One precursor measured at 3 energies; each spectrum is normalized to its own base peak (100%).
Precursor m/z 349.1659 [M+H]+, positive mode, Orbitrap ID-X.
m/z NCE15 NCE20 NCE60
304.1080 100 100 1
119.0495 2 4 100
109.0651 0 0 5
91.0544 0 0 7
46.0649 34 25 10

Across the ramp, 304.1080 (C18H14N3O2+) is the base peak at the low end and 119.0495 (C8H7O+) at the high end.
Formula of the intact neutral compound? C20H20N4O2
Compound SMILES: Cc1ccc(C(=O)Nc2c(C(=O)N(C)C)cnn2-c2ccccc2)cc1
Name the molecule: N,N-dimethyl-5-[(4-methylbenzoyl)amino]-1-phenyl-1H-pyrazole-4-carboxamide
